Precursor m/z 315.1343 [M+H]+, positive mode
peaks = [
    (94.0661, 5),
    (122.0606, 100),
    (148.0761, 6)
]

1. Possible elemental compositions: C17H24ClFS (-0.3 ppm), C8H20FN6O4P (+0.8 ppm), C17H18N2O4 (+1.2 ppm), C14H22ClF3O2 (+3.1 ppm), C17H18F4O (-7.5 ppm); 48 CHNOPSFCl formulas within 10 ppm
2. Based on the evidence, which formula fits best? C17H18N2O4
3. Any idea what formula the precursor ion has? C17H19N2O4+
4. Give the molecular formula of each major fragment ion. 148.0761 C9H10NO+; 122.0606 C7H8NO+; 94.0661 C6H8N+
5. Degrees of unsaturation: 10
6. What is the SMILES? c12ccccc1OCCN(C(=O)c1ccc(C)n1C)C2C(=O)O
7. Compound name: 4-(1,5-dimethyl-1H-pyrrole-2-carbonyl)-2,3,4,5-tetrahydro-1,4-benzoxazepine-5-carboxylic acid
8. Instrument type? Bruker timsTOF Pro 2
9. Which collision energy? 40 eV
10. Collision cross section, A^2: 170.1
